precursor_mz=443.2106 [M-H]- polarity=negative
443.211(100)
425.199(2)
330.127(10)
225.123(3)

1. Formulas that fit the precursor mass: C16H26F6N8 (-1.3 ppm), C21H31F3N4OS (+1.8 ppm), C23H37FO3S2 (+2.4 ppm), C13H30F2N10O3S (-2.8 ppm), C23H32N4O3S (-3.7 ppm); 69 CHNOPSFCl formulas within 5 ppm
2. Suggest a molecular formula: C23H32N4O3S
3. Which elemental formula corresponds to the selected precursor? C23H31N4O3S-
4. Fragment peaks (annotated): 330.127 C17H20N3O2S-
5. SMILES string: Cc1ncsc1-c1ccc(C(C)NC(=O)C2CC(O)CN2C(=O)C(N)C(C)(C)C)cc1
6. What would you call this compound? E3 ligase Ligand 1A
7. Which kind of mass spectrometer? Orbitrap ID-X
8. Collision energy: NCE 20%
